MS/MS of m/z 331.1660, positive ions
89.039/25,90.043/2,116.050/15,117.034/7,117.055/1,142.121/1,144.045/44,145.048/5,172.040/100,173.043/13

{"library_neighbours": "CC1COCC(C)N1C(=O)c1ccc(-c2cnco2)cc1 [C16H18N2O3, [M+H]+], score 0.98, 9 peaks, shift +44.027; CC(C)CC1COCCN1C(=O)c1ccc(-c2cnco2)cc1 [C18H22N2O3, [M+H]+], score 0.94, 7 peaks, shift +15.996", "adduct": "[M+H]+", "formula": "C18H22N2O4", "precursor_ion": "C18H23N2O4+", "groups": "carboxylic acid; amide; benzene ring", "smiles": "CC(C)CC(CNC(=O)c1cccc(-c2cnco2)c1)CC(=O)O", "instrument": "Bruker timsTOF Pro 2", "collision_energy": "40 eV", "ccs": "183.6"}
